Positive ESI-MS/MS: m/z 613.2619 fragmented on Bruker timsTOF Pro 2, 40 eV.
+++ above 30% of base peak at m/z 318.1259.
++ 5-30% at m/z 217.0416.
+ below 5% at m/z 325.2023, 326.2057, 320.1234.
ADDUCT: [2M+Na]+
FORMULA: C14H21N3O2S
